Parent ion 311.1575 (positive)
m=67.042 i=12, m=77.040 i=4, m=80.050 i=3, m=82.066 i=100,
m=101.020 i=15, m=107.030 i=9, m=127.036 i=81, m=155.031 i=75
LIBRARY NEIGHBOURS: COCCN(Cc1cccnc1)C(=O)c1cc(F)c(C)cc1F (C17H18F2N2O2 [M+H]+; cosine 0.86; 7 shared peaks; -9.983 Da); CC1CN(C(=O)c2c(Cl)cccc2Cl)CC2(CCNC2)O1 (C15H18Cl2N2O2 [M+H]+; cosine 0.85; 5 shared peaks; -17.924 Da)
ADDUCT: [M+H]+
FORMULA: C16H20F2N2O2
SMILES: Cc1cc(F)c(C(=O)N2CC(C)OC3(CCNC3)C2)cc1F
INSTRUMENT: Bruker timsTOF Pro 2
COLLISION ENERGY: 60 eV
CCS: 175.2
